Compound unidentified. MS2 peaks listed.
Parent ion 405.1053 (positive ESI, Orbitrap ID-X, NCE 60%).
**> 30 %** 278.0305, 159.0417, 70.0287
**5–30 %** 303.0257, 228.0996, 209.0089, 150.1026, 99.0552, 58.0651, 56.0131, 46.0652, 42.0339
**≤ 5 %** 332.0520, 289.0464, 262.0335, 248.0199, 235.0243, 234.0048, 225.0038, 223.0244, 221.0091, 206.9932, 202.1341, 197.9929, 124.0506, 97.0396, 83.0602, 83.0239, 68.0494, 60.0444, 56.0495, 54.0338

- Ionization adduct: [M+H]+
- Neutral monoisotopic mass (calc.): 404.0975
- What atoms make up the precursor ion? C15H17ClF3N6O2+
- Write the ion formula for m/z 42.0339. C2H4N+
- How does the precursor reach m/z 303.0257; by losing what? C4H10N2O
- Which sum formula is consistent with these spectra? C15H16ClF3N6O2
- What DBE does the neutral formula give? 9
- Structural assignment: CN(C)C(=O)Cn1nc2n(c1=O)CCN(c1ncc(C(F)(F)F)cc1Cl)C2
